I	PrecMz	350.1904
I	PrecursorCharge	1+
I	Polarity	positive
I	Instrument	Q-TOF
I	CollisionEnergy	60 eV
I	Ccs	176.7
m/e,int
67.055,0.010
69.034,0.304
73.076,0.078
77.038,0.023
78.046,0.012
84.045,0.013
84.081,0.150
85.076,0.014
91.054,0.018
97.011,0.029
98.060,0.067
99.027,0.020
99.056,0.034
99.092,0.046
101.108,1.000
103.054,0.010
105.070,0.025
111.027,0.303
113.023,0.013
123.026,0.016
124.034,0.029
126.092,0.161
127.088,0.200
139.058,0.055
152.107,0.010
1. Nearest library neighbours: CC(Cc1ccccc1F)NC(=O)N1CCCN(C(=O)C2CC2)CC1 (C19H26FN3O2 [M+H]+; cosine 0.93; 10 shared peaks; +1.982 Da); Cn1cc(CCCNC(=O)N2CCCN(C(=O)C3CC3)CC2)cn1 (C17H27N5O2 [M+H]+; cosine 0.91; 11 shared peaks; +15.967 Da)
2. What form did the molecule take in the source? [M+H]+
3. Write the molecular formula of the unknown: C18H27N3O2S
4. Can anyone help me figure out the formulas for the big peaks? 127.088 C6H11N2O+; 126.092 C7H12NO+; 111.027 C6H7S+; 101.108 C5H13N2+; 98.060 C5H8NO+; 84.081 C5H10N+; 73.076 C3H9N2+; 69.034 C4H5O+
5. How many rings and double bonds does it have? 7
6. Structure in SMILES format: Cc1ccc(CC(C)NC(=O)N2CCCN(C(=O)C3CC3)CC2)s1
